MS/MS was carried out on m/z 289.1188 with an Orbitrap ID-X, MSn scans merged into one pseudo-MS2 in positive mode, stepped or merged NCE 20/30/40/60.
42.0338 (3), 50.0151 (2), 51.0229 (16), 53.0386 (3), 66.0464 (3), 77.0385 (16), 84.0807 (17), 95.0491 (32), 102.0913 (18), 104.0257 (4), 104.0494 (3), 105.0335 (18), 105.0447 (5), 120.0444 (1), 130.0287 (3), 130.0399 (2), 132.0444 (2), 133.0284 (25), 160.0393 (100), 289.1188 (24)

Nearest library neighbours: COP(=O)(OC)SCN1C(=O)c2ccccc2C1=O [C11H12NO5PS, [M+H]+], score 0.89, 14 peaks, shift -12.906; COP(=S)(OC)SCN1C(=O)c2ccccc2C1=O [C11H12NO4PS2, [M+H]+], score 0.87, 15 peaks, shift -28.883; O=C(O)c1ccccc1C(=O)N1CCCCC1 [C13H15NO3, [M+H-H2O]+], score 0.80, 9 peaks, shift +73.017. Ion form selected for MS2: [M+H]+. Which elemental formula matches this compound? C15H16N2O4. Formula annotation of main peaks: 160.0393 C9H6NO2+; 133.0284 C8H5O2+; 95.0491 C6H7O+. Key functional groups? amide; imide; alcohol; benzene ring. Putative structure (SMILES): CCC1(O)CN(C(=O)CN2C(=O)c3ccccc3C2=O)C1.
